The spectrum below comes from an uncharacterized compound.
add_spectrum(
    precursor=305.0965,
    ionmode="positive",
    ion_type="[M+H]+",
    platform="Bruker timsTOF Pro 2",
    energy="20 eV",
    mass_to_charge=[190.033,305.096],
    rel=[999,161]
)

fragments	190.033 C10H8NOS+
formula	C15H16N2O3S
groups	carboxylic acid, amide, benzene ring, pyrrolidine, thiazole
smiles	C(=O)(CCc1nc2ccccc2s1)N1CCC(C(=O)O)C1
